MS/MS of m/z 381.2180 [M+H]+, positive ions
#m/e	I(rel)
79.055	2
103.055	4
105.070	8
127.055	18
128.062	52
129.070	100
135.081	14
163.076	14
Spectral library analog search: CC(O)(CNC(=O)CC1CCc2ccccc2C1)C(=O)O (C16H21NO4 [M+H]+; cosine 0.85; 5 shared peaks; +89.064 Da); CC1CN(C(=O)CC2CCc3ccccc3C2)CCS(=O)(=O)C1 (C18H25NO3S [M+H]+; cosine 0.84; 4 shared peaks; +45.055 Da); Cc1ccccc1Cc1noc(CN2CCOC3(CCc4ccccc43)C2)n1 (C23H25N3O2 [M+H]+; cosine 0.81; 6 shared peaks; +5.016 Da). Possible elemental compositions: C10H27F3N8O4 (0.0 ppm), C14H30FN6O3P (+1.6 ppm), C23H28N2O3 (+1.9 ppm), C15H29F5N2O3 (+2.3 ppm), C13H32N8OS2 (-8.7 ppm); 53 CHNOPSFCl formulas within 10 ppm. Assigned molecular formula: C23H28N2O3. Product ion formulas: 163.076 C10H11O2+; 135.081 C9H11O+; 129.070 C10H9+; 128.062 C10H8+; 127.055 C10H7+; 105.070 C8H9+; 103.055 C8H7+. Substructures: amide, methoxy, tertiary amine, benzene ring. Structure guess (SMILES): COc1ccc2c(c1)CC(C(=O)NCC1(N(C)C)Cc3ccccc3C1)CO2. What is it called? N-{[2-(dimethylamino)-2,3-dihydro-1H-inden-2-yl]methyl}-6-methoxy-3,4-dihydro-2H-1-benzopyran-3-carboxamide. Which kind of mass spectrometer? Bruker timsTOF Pro 2. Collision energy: 60 eV. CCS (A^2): 188.1.
